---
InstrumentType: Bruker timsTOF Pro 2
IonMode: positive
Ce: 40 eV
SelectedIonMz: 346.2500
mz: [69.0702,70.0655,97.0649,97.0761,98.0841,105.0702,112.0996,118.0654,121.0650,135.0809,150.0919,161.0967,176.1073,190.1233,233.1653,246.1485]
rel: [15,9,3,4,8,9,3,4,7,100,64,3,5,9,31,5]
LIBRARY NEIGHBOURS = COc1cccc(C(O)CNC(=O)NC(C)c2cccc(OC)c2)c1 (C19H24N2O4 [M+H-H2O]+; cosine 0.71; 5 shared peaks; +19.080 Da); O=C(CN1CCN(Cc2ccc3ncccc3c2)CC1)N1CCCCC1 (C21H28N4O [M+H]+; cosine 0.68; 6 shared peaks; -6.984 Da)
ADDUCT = [M+H]+
FORMULA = C20H31N3O2
FRAGMENTS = 233.1653 C14H21N2O+; 150.0919 C9H12NO+; 135.0809 C9H11O+; 105.0702 C8H9+; 69.0702 C5H9+
RDBE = 7
SMILES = COc1ccc(C(CN2CCN(C)CC2)NC(=O)C2CCCC2)cc1
NAME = N-[1-(4-methoxyphenyl)-2-(4-methylpiperazin-1-yl)ethyl]cyclopentanecarboxamide
